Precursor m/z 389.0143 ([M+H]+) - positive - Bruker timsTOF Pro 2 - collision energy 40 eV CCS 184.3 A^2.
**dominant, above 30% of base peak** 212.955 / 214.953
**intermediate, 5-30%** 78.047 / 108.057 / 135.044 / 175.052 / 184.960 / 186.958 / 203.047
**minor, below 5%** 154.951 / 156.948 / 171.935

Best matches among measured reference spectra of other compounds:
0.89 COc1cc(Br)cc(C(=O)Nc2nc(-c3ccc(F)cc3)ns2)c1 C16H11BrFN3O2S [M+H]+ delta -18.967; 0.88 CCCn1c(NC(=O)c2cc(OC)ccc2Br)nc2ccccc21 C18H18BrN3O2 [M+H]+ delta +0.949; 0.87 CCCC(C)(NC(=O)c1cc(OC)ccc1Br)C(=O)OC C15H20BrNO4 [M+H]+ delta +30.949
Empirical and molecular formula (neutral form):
C17H13BrN2O4
State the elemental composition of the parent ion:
C17H14BrN2O4+
Which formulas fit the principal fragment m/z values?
212.955 C8H6BrO2+; 203.047 C10H7N2O3+; 184.960 C7H6BrO+; 175.052 C9H7N2O2+; 135.044 C8H7O2+
SMILES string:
COc1ccc(Br)c(C(=O)Nc2ccc3c(c2)C(=O)N(C)C3=O)c1
